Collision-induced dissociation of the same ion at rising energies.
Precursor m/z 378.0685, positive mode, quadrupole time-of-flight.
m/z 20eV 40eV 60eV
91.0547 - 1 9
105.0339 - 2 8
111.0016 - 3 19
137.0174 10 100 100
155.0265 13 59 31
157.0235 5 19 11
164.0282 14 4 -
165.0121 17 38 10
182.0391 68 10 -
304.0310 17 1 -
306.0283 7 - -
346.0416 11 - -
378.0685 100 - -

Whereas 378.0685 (C17H17ClN3O3S+) is the most intense fragment under gentle conditions, 137.0174 (C6H5N2S+) prevails under harsh ones.
{"adduct": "[M+H]+", "fragments": "346.0416 C16H13ClN3O2S+, 304.0310 C14H11ClN3OS+, 182.0391 C7H8N3OS+, 165.0121 C7H5N2OS+, 164.0282 C7H6N3S+, 155.0265 C8H8ClO+, 137.0174 C6H5N2S+", "formula": "C17H16ClN3O3S", "smiles": "COC(=O)CC(NC(=O)Cc1cn2ccsc2n1)c1ccccc1Cl", "name": "methyl 3-(2-chlorophenyl)-3-(2-{imidazo[2,1-b][1,3]thiazol-6-yl}acetamido)propanoate"}
